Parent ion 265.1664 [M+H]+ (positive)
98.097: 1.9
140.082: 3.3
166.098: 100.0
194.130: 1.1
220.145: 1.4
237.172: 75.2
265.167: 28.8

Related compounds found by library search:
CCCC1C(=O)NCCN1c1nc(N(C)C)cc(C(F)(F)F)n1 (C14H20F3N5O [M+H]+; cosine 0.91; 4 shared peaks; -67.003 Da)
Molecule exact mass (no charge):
264.1586
Formula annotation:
C13H20N4O2
Key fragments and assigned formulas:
237.172 C12H21N4O+; 166.098 C8H12N3O+; 140.082 C6H10N3O+
What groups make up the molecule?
lactam, methoxy, piperazine, pyrimidine
Suggested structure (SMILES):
CCCC1C(=O)NCCN1c1nc(C)cc(OC)n1
Library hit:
4-(4-methoxy-6-methylpyrimidin-2-yl)-3-propylpiperazin-2-one
Which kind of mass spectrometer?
Bruker timsTOF Pro 2
Collision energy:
20 eV
Collision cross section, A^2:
162.4
